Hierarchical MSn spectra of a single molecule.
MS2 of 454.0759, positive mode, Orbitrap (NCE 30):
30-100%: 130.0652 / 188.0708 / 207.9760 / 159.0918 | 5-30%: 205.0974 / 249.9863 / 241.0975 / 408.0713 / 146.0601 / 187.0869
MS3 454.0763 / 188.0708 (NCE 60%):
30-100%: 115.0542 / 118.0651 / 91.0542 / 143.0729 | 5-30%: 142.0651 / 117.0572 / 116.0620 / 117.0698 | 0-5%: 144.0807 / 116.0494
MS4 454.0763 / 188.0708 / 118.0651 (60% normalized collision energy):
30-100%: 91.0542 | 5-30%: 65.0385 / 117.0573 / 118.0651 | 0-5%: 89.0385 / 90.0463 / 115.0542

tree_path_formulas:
C22H21BrN3O3+, minus C11H11BrN2O gives C11H10NO2+, minus C3H2O2 gives C8H8N+
Adduct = [M+H]+
Formula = C22H20BrN3O3
Class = Organic acids and derivatives / Carboxylic acids and derivatives
Smiles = O=C(CCn1ccc2ccc(Br)cc21)NC(Cc1c[nH]c2ccccc12)C(=O)O
